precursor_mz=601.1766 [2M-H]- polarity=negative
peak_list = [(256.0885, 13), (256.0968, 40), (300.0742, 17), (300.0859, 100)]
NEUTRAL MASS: 301.0926
FORMULA: C14H14F3NO3
INSTRUMENT: Bruker timsTOF Pro 2
COLLISION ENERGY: 40 eV
CCS: 237.4
